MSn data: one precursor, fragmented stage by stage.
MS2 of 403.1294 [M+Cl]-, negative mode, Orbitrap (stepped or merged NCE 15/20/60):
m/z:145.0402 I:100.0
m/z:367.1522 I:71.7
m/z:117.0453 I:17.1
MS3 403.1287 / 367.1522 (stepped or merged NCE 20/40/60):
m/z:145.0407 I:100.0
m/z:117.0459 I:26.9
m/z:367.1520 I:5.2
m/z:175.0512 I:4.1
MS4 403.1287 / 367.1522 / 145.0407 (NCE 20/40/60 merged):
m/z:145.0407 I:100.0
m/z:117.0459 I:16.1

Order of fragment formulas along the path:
C18H20ClN6O3-, minus ClH gives C18H19N6O3-, minus C10H14N4O2 gives C8H5N2O-
- What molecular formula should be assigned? C18H20N6O3
- SMILES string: O=C(C(O)C(O)c1nc2ccccc2[nH]1)N1CCN(c2ncccn2)CC1
